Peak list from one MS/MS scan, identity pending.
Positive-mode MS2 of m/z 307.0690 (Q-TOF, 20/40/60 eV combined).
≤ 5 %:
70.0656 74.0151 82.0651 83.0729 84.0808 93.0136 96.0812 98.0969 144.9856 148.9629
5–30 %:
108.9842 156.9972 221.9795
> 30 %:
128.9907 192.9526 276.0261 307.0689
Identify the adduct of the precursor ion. [M+H]+
Formula: C12H16ClFN2O2S
Resolved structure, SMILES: CNCC1CCCN1S(=O)(=O)c1cccc(Cl)c1F
